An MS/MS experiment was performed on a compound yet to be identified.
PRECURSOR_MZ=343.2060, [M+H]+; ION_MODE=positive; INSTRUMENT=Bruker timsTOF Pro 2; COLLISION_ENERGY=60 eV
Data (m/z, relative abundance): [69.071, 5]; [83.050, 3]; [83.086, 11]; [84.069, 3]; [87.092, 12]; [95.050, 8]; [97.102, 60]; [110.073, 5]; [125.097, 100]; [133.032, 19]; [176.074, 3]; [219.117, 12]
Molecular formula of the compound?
C17H30N2O3S
Which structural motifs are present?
amide, tertiary amine, piperazine
Structure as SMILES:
CC1(C)C(C(=O)N2CCN(C3CCS(=O)(=O)CC3)CC2)C1(C)C
